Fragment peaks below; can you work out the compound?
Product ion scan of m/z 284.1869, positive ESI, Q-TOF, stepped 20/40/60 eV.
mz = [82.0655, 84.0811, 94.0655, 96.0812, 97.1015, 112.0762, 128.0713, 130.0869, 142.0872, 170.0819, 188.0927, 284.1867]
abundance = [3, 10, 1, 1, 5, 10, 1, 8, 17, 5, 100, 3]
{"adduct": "[M+H]+", "formula": "C15H25NO4", "smiles": "C(=O)(O)C1CCN(C(=O)COC2CCCC(C)C2)CC1"}
